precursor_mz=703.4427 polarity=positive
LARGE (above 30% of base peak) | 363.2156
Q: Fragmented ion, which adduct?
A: [2M+Na]+
Q: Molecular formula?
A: C20H28N4O
Q: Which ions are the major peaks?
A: 363.2156 C20H28N4NaO+
Q: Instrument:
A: Bruker timsTOF Pro 2
Q: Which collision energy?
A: 60 eV
Q: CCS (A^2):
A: 273.3
